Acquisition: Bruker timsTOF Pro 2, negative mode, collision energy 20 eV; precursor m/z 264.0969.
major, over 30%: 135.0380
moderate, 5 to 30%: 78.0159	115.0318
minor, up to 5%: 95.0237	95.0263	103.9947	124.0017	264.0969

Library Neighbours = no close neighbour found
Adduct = [M-H]-
Neutral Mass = 265.1038
Formula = C10H14F3N3O2
Fragments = 135.0380 C4H5F2N2O-; 115.0318 C4H4FN2O-; 78.0159 C2H2F2N-
Groups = urea, trifluoromethyl
Smiles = FC(F)(F)CNC(=O)N(C)Cc1c(C)noc1C
